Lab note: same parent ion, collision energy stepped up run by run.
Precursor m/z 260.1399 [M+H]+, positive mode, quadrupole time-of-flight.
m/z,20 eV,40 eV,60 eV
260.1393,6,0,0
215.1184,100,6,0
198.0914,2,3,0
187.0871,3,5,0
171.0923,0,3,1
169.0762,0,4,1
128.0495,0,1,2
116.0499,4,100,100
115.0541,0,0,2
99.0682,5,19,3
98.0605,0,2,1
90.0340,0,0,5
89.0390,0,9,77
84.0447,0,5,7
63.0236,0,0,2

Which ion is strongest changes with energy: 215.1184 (C13H15N2O+) at the low end, 116.0499 (C8H6N+) at the high end.
formula	C14H17N3O2
smiles	CC1OCCN(Cc2ccccc2C#N)C1C(N)=O
name	(2R,3S)-4-[(2-cyanophenyl)methyl]-2-methylmorpholine-3-carboxamide
